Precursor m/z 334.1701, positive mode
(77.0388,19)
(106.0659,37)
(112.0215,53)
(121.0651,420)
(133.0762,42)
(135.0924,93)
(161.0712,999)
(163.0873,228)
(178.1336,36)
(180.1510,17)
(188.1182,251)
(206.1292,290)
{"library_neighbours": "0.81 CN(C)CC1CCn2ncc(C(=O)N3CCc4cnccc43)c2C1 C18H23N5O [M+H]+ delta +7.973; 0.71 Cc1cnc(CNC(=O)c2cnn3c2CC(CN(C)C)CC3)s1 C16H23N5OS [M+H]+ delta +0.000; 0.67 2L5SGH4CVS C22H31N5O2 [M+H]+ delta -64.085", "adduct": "[M+H]+", "neutral_mass": "333.1623", "candidate_formulas": "C16H23N5OS (+1.5 ppm), C12H25F2NO7 (+8.7 ppm), C16H28FNOS2 (+9.6 ppm); 33 CHNOPSFCl formulas within 10 ppm", "formula": "C16H23N5OS", "fragments": "206.1292 C11H16N3O+, 188.1182 C11H14N3+, 161.0712 C9H9N2O+", "smiles": "Cc1nc(CNC(=O)c2cnn3c2CC(CN(C)C)CC3)cs1", "instrument": "Bruker timsTOF Pro 2", "collision_energy": "40 eV", "ccs": "181.8"}
